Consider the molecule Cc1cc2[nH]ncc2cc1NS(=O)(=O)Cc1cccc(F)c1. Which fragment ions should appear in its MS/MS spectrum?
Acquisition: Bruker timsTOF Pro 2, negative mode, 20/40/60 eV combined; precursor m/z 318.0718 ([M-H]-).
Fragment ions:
**s [> 30 %]** 318.0721 [C15H13FN3O2S-],209.0268 [C8H7N3O2S-],145.0652
**w [≤ 5 %]** 254.1098
CCS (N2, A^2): 170.3
